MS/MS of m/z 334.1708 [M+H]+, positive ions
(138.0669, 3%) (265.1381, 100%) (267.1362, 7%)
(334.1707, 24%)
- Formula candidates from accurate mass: C15H28ClN3OS (-1.9 ppm), C16H23N5OS (+3.6 ppm), C8H19F4N9O (-4.0 ppm), C15H25ClFN3O2 (+4.8 ppm), C8H22ClF2N9O (+9.4 ppm); 32 CHNOPSFCl formulas within 10 ppm
- Deduce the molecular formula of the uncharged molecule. C16H23N5OS
- Formula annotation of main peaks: 265.1381 C14H21N2OS+; 138.0669 C6H8N3O+
- Substructures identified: amide; piperidine; thiazole
- Identify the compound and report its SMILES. Cc1nc(C2CCCN(C(=O)CCCn3cncn3)C2)sc1C
- What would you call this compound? 1-[3-(4,5-dimethyl-1,3-thiazol-2-yl)piperidin-1-yl]-4-(1H-1,2,4-triazol-1-yl)butan-1-one
- MS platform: Bruker timsTOF Pro 2
- Collision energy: 20 eV
- Collision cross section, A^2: 168.2
